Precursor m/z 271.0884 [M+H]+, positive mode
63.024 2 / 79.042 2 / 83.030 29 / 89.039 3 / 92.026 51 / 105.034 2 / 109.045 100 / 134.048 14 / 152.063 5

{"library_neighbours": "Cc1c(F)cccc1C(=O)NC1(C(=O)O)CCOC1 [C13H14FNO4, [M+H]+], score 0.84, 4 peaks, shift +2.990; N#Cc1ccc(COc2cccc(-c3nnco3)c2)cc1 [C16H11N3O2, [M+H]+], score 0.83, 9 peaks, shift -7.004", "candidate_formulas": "C15H11FN2O2 (+2.5 ppm), C10H14N4O3S (+9.1 ppm), C8H16F2N4S2 (+9.9 ppm); 29 CHNOPSFCl formulas within 10 ppm", "formula": "C15H11FN2O2", "precursor_ion": "C15H12FN2O2+", "rdbe": "11", "smiles": "Fc1ccc(COc2cccc(-c3nnco3)c2)cc1", "instrument": "Bruker timsTOF Pro 2", "collision_energy": "60 eV", "ccs": "161.9"}
